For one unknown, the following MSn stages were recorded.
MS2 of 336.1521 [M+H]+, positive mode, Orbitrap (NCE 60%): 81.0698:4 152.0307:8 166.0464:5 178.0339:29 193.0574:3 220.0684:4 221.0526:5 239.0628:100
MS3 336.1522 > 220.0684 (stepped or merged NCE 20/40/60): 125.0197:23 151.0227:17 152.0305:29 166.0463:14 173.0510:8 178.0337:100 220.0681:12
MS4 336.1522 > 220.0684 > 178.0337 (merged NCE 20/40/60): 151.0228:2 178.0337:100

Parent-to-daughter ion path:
C17H20F2N3O2+ -(C6H12O2)-> C11H8F2N3+ -(C2H4N)-> C9H4F2N2+
Which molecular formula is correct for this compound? C17H19F2N3O2
In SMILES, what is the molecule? c1c(C(=O)NCC2CCCOC2)nn(-c2ccc(F)cc2F)c1C
